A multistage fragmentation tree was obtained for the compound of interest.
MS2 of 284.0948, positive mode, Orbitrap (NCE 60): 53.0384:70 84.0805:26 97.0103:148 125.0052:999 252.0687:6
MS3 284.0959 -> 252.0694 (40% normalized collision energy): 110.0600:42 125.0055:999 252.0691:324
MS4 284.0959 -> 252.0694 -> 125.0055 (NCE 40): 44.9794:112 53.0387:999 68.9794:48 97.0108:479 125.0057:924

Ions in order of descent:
C13H18NO4S+ -(CH4O)-> C12H14NO3S+ -(C6H9NO2)-> C6H5OS+
Which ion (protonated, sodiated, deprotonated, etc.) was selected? [M+H]+
Composition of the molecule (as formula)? C13H17NO4S
Molecular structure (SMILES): COCc1ccsc1C(=O)N1CCCC(C(=O)O)C1
